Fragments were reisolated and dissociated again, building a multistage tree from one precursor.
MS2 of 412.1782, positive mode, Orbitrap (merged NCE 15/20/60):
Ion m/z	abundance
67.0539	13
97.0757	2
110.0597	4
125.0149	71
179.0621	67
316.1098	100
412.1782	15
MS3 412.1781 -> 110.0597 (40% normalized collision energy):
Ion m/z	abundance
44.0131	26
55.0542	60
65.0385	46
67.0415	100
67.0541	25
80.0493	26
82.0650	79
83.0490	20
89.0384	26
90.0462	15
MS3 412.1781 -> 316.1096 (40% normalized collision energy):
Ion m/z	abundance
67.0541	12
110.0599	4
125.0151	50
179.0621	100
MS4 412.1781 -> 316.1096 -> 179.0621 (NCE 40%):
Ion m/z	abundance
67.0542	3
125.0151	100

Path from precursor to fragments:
C23H27ClN3O2+ -(C17H19ClN2O)-> C6H8NO+
C23H27ClN3O2+ -(C5H8N2)-> C18H19ClNO2+ -(C7H7NO2)-> C11H12Cl+
ADDUCT: [M+H]+
FORMULA: C23H26ClN3O2
SMILES: Cc1cc(C)n(C(CNC(=O)C2(c3ccc(Cl)cc3)CCCC2)c2ccco2)n1
